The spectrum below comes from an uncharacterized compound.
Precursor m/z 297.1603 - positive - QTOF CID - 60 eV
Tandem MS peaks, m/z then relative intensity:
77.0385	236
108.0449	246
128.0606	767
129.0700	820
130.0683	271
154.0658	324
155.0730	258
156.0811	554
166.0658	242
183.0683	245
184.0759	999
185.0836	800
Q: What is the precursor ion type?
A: [M+H]+
Q: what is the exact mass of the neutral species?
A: 296.1525
Q: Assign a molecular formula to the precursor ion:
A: C18H21N2O2+
Q: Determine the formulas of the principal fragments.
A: 185.0836 C12H11NO+; 184.0759 C12H10NO+; 156.0811 C11H10N+; 155.0730 C11H9N+; 154.0658 C11H8N+
Q: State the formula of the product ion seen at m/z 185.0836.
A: C12H11NO+
Q: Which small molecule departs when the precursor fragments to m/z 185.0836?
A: C6H10NO
Q: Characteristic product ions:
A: 77.0385 = phenyl
Q: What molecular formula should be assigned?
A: C18H20N2O2
Q: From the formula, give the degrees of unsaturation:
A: 10
Q: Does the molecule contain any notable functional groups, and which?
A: amide, aniline nitrogen, benzene ring, pyrrolidine
Q: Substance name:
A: 2-[4-(phenylamino)phenoxy]-1-(pyrrolidin-1-yl)ethan-1-one
Q: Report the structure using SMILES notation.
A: O=C(COc1ccc(Nc2ccccc2)cc1)N1CCCC1
